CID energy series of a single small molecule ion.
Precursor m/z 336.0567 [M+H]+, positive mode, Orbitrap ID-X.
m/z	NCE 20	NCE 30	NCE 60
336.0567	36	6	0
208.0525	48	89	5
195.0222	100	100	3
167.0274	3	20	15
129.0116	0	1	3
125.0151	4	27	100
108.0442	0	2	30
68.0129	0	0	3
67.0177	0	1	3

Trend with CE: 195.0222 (C8H7N2O2S+) dominant early, 125.0151 (C7H6Cl+) dominant late.
Q: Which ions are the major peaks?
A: 208.0525 C11H11ClNO+; 195.0222 C8H7N2O2S+; 167.0274 C7H7N2OS+; 125.0151 C7H6Cl+
Q: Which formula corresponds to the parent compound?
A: C15H14ClN3O2S
Q: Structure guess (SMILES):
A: O=C(CC1CSc2nccc(=O)n21)NCc1ccccc1Cl
